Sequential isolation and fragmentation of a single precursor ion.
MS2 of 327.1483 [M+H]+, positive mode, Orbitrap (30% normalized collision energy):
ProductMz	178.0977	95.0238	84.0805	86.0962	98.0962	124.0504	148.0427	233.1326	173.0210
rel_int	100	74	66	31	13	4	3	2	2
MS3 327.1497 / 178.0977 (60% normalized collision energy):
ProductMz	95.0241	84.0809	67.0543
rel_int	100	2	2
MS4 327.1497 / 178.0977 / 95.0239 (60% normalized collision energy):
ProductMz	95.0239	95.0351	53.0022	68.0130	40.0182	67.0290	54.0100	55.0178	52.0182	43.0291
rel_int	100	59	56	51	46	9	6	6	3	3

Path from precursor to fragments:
C14H23N4O3S+, minus C5H11NO2S gives C9H12N3O+, minus C5H9N gives C4H3N2O+
{"formula": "C14H22N4O3S", "smiles": "O=C(c1cn[nH]c1)N1CCC(S(=O)(=O)N2CCCCC2)CC1"}
